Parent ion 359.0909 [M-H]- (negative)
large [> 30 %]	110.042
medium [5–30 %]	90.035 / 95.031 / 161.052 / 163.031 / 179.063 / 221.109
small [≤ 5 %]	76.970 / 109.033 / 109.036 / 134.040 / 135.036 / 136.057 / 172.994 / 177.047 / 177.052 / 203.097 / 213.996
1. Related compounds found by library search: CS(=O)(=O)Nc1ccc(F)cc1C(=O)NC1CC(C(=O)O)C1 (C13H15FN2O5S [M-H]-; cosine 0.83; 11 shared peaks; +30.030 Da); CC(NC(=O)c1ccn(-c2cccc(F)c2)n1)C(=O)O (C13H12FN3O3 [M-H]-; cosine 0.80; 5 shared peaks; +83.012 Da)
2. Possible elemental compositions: C15H21FN2O3S2 (+1.1 ppm), C9H19Cl2FN8O2 (-2.9 ppm), C13H18F2N6S2 (-5.7 ppm), C7H17F5N6O3S (-5.9 ppm); 119 CHNOPSFCl formulas within 10 ppm
3. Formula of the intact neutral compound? C15H21FN2O3S2
4. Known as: N-{4-fluoro-2-[2-(propan-2-yl)thiomorpholine-4-carbonyl]phenyl}methanesulfonamide
5. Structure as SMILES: CC(C)C1CN(C(=O)c2cc(F)ccc2NS(C)(=O)=O)CCS1
6. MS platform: Bruker timsTOF Pro 2
7. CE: 60 eV
8. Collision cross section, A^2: 176.1
